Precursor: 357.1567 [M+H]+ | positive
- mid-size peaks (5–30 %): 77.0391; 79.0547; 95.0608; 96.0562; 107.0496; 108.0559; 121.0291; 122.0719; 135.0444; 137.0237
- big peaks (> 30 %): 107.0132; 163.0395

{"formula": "C18H20N4O4", "precursor_ion": "C18H21N4O4+", "fragments": "163.0395 C9H7O3+, 107.0496 C7H7O+, 107.0132 C6H3O2+", "groups": "amide; benzene ring; pyrimidine", "smiles": "O=C(NC1CCOCC1Nc1ccncn1)c1cccc2c1OCCO2", "instrument": "Bruker timsTOF Pro 2", "collision_energy": "60 eV", "ccs": "188.8"}
